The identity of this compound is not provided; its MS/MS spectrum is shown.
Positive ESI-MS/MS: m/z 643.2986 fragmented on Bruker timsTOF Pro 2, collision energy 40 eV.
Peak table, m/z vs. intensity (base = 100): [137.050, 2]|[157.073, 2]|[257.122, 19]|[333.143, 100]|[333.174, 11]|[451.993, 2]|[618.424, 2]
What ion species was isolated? [2M+Na]+
Elemental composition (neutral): C16H18N6O
SMILES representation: Cn1cc(C#N)cc1C(=O)NCC1CCCN1c1cccnn1
